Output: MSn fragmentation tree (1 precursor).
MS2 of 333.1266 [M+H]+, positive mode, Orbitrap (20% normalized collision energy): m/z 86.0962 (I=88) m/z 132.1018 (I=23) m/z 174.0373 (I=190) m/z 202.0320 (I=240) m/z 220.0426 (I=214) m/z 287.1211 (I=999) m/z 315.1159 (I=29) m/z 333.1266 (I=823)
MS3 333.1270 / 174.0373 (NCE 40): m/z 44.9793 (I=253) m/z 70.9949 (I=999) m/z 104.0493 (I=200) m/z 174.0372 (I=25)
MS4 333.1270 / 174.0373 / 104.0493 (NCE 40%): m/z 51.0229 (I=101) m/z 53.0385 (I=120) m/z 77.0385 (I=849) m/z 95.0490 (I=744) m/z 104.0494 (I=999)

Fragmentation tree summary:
C17H21N2O3S+, minus C7H13NO3 gives C10H8NS+, minus C3H2S gives C7H6N+
- Anyone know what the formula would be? C17H20N2O3S
- Candidate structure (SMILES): CC(C)CC(NC(=O)Cc1csc(-c2ccccc2)n1)C(=O)O
